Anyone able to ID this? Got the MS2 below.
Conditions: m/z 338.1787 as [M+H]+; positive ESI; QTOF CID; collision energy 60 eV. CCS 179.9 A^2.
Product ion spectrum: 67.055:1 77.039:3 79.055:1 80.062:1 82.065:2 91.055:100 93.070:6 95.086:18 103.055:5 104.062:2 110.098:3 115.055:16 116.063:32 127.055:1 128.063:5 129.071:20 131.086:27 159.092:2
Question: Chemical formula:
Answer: C18H27NO3S
Question: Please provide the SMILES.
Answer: COCCC1(CNS(=O)(=O)c2ccc3c(c2)CCCC3)CCC1
